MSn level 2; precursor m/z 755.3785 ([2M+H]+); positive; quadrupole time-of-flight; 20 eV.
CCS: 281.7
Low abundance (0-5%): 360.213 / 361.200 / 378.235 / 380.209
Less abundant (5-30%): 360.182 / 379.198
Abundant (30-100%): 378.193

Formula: C21H23N5O2
Smiles: CN1CCN(C(=O)c2ccc(-n3cnc4ccccc4c3=O)cc2)C(CN)C1
